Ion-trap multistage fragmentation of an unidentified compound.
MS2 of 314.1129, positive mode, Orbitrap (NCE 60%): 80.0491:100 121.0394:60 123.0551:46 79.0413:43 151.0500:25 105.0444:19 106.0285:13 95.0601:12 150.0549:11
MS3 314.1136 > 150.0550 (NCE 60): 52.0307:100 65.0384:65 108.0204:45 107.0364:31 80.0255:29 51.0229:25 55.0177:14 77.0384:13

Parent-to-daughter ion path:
C16H16N3O4+ -(C8H8N2O2)-> C8H8NO2+
1. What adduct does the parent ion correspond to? [M+H]+
2. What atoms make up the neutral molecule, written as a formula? C16H15N3O4
3. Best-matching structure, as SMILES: COc1cc(C=NNC(=O)c2ccncc2)ccc1OC(C)=O
